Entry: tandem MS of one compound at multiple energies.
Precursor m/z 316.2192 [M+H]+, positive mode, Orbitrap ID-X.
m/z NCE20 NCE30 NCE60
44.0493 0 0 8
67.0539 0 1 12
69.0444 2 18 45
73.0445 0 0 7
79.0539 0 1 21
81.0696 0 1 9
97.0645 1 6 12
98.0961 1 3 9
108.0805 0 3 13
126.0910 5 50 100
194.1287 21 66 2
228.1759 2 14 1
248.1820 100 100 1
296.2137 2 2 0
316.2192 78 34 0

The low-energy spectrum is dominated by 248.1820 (C13H24F2NO+), the high-energy spectrum by 126.0910 (C7H12NO+).
{"fragments": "248.1820 C13H24F2NO+; 228.1759 C13H23FNO+; 194.1287 C10H16N3O+; 126.0910 C7H12NO+; 108.0805 C7H10N+; 97.0645 C6H9O+; 79.0539 C6H7+; 69.0444 C3H5N2+", "formula": "C16H27F2N3O", "smiles": "c1cn(CC2CC(O)C(NCC(C)(C)C(F)(F)CC)C2)cn1"}
